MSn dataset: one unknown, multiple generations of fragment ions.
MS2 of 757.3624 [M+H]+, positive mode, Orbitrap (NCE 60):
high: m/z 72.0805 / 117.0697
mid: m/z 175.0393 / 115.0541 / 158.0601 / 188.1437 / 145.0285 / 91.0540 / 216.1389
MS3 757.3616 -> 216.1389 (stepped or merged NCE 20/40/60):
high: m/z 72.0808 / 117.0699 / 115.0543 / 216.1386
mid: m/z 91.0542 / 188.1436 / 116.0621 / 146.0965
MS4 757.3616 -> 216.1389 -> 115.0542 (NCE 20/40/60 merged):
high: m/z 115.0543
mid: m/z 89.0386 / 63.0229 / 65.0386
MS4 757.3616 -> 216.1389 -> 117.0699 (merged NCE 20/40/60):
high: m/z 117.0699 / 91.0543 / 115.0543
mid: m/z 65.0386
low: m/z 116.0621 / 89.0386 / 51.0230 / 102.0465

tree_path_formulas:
C42H53N4O7S+ -(C28H35N3O6S)-> C14H18NO+ -(C5H11NO)-> C9H7+
C42H53N4O7S+ -(C28H35N3O6S)-> C14H18NO+ -(C5H9NO)-> C9H9+
- Elemental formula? C42H52N4O7S
- Compound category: Hybrid peptides
- Report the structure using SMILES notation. COc1ccc2cc(S(=O)(=O)NC(CC(=O)NC(Cc3ccc(CN4C(C)CCCC4C)cc3)C(=O)N(C)C(C)C)c3ccc4c(c3)OCO4)ccc2c1
